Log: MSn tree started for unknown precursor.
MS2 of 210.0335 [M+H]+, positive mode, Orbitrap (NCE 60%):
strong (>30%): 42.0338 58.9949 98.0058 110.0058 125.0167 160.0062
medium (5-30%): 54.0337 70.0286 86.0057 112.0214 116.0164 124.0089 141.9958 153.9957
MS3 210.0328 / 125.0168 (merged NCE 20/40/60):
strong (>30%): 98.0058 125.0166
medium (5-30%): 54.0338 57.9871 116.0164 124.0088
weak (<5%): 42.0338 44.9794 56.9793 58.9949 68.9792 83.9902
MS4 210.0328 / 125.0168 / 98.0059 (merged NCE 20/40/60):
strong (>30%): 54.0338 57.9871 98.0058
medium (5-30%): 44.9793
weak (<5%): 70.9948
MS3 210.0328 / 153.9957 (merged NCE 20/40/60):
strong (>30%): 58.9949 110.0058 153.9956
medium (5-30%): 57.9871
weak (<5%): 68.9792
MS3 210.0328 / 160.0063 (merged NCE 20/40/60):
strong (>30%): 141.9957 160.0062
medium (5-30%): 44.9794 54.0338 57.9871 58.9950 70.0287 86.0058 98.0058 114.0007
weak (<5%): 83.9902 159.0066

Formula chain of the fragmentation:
C8H8N3O2S+, minus C2H4N2 gives C6H4NO2S+
Question: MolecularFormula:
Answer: C8H7N3O2S
Question: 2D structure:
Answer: Cn1cc(-c2ncc(C(=O)O)s2)cn1
